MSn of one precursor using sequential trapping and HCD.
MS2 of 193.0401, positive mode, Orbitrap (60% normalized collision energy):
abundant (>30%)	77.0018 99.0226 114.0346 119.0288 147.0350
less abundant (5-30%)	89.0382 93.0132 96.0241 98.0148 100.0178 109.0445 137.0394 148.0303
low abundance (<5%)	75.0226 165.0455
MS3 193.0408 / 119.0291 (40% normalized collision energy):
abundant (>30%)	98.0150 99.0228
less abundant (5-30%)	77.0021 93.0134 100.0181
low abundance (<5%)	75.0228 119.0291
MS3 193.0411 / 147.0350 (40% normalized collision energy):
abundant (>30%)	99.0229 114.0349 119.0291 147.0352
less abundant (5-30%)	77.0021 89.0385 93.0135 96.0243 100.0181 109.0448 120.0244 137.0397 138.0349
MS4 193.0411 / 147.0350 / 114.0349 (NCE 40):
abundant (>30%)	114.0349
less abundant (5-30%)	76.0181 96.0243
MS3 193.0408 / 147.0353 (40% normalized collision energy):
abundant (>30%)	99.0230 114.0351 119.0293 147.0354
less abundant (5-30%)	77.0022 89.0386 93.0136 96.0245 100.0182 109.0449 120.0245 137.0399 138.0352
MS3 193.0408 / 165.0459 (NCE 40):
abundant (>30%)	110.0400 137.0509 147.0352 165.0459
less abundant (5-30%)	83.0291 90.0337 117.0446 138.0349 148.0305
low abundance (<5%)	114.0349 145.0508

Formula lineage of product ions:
C9H6FN2O2+, minus CH2O2 gives C8H4FN2+
C9H6FN2O2+, minus CH2O2 gives C8H4FN2+
C9H6FN2O2+, minus CO gives C8H6FN2O+
{"adduct": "[M+H]+", "formula": "C9H5FN2O2", "smiles": "O=C(O)c1cc2ccc(F)cc2nn1"}
